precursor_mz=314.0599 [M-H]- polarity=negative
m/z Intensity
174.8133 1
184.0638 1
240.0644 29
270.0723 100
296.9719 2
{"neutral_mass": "315.0674", "formula": "C14H15ClFNO4", "precursor_ion": "C14H14ClFNO4-", "fragments": "270.0723 C13H14ClFNO2-, 240.0644 C14H10NO3-", "neutral_losses": "CO2 (carbon dioxide) to 270.0723", "groups": "carboxylic acid, amide, benzene ring, aryl fluoride, aryl chloride", "smiles": "C1CCC(CC(=O)NC(C(=O)O)c2ccc(Cl)c(F)c2)O1", "instrument": "Bruker timsTOF Pro 2", "collision_energy": "20 eV", "ccs": "259.9"}
